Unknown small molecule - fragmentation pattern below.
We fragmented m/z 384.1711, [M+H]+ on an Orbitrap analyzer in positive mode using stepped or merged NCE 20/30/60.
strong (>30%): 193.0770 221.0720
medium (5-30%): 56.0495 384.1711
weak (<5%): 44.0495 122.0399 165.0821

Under [M+H]+, neutral M equals 384.1711 - 1.0073 = 383.1638 Da.
Formula: C21H22FN3O3, -1.8 ppm, RDBE 12 (one of 41 candidates at 5 ppm).
Interpreting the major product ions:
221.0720 C11H10FN2O2+, loss of C10H13NO
193.0770 C10H10FN2O+, loss of C11H13NO2
165.0821 C9H10FN2+, loss of C12H13NO3
122.0399 C7H5FN+, loss of C14H18N2O3
56.0495 C3H6N+, loss of C18H17FN2O3
Here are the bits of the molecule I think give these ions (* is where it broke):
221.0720 *C(=O)CN1CCN(c2ccc(F)cc2)C1=O
193.0770 *CN1CCN(c2ccc(F)cc2)C1=O
122.0399 *CN(*)c1ccc(F)cc1
These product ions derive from O=C(CN1CCN(c2ccc(F)cc2)C1=O)NCC1Cc2ccccc2CO1, molecular formula C21H22FN3O3.
Why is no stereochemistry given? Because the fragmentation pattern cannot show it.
